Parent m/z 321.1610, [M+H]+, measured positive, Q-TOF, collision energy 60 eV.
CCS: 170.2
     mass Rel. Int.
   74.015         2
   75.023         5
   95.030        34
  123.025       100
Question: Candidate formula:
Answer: C17H21FN2O3
Question: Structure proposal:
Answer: COC1CC(C(=O)N2CCCC2)N(C(=O)c2ccccc2F)C1
